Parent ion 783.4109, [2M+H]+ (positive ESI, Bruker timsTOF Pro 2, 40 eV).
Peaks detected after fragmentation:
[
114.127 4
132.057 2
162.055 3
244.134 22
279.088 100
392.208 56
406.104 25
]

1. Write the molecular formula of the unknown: C22H25N5O2
2. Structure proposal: CN(C(=O)c1ccccc1C(=O)NCc1nnc2ccccn12)C1CCCCC1
